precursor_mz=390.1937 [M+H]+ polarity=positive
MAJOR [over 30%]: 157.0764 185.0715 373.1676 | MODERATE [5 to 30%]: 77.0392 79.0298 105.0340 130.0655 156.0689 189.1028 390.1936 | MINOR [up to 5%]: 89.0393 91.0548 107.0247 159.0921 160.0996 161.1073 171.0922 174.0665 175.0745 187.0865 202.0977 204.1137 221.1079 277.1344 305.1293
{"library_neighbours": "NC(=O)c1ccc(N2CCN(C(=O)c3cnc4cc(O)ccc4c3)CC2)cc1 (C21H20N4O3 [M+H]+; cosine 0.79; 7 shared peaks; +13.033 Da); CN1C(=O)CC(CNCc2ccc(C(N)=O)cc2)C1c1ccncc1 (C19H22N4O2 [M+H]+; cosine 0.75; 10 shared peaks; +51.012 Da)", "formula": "C22H23N5O2", "fragments": "373.1676 C22H21N4O2+; 189.1028 C11H13N2O+; 185.0715 C11H9N2O+; 157.0764 C10H9N2+; 156.0689 C10H8N2+; 105.0340 C7H5O+; 79.0298 C4H3N2+; 77.0392 C6H5+", "diagnostic_ions": "105.0340 = benzoyl, 77.0392 = phenyl", "smiles": "NC(=O)c1ccc(N2CCCC2)c(NC(=O)c2ccc(Cn3cccn3)cc2)c1", "instrument": "Bruker timsTOF Pro 2", "collision_energy": "stepped 20/40/60 eV", "ccs": "205.9"}
